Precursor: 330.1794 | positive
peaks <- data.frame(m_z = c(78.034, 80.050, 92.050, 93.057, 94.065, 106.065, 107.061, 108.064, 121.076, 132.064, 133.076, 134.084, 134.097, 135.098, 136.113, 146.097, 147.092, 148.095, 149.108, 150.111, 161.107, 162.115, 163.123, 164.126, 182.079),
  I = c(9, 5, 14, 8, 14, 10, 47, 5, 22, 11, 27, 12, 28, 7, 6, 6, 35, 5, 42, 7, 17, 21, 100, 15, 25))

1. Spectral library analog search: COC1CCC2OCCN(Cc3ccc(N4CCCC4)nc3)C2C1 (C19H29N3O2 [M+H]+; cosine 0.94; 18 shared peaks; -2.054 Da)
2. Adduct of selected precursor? [M+H]+
3. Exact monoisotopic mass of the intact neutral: 329.1715
4. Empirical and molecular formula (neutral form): C16H22F3N3O
5. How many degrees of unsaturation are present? 6
6. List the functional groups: alcohol, tertiary amine, pyridine, piperidine, pyrrolidine, trifluoromethyl
7. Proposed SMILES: OC1(C(F)(F)F)CCN(Cc2ccc(N3CCCC3)nc2)CC1
8. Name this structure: 1-{[6-(pyrrolidin-1-yl)pyridin-3-yl]methyl}-4-(trifluoromethyl)piperidin-4-ol
9. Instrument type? Bruker timsTOF Pro 2
10. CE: 60 eV
11. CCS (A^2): 180.4
